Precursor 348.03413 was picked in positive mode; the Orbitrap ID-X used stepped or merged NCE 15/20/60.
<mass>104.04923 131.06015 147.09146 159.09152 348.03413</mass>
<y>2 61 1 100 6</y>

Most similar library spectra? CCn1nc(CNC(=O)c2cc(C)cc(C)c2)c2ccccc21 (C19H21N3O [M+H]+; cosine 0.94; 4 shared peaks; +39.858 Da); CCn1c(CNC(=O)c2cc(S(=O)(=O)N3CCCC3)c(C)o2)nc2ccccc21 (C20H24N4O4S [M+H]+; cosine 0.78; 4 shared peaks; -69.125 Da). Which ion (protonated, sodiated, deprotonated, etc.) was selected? [M+H]+. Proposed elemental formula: C15H14BrN3O2. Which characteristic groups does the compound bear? amide; benzene ring; furan; pyrazole; aryl bromide. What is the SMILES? CCn1nc(CNC(=O)c2ccc(Br)o2)c2ccccc21. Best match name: 5-BROMO-N-[(1-ETHYL-1H-INDAZOL-3-YL)METHYL]FURAN-2-CARBOXAMIDE.
